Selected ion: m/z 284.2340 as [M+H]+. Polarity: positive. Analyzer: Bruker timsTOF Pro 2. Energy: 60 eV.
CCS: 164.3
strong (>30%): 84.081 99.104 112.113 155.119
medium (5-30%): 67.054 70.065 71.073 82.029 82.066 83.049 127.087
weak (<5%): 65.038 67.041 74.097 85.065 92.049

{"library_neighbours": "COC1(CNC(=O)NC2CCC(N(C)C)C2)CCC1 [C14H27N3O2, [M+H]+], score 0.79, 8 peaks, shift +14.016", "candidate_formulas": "C15H29N3O2 (+2.6 ppm), C8H26FN9O (+8.1 ppm)", "formula": "C15H29N3O2", "fragments": "155.119 C8H15N2O+; 112.113 C7H14N+; 84.081 C5H10N+", "diagnostic_ions": "84.081 = tetrahydropyridinium (piperidine type)", "smiles": "CCN(CC)C1CCN(C(=O)NCC2CCCO2)CC1"}
